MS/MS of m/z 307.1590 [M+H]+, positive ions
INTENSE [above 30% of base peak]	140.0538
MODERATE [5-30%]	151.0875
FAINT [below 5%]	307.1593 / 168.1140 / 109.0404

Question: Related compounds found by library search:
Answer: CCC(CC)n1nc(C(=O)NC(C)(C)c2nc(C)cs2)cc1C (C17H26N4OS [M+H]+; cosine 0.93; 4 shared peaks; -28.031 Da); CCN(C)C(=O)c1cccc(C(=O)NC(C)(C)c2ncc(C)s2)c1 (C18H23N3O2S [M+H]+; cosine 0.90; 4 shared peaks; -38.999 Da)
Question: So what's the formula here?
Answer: C15H22N4OS
Question: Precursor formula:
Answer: C15H23N4OS+
Question: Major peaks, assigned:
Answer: 168.1140 C8H14N3O+, 151.0875 C8H11N2O+, 140.0538 C7H10NS+
Question: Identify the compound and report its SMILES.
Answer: Cc1cnc(C(C)(C)NC(=O)c2cnn(C(C)C)c2C)s1
Question: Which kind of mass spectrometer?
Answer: Bruker timsTOF Pro 2
Question: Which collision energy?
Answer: 20 eV
Question: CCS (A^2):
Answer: 177.2
